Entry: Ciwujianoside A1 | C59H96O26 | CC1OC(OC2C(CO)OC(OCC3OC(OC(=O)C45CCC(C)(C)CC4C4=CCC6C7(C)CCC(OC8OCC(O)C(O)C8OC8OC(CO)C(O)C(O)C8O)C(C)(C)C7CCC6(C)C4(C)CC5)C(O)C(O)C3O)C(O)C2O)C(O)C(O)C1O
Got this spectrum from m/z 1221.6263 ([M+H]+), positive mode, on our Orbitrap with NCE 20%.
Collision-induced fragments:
strong (>30%): 85.0281 129.0543 145.0492 147.0648 273.0973 279.1079 295.1024 309.1184
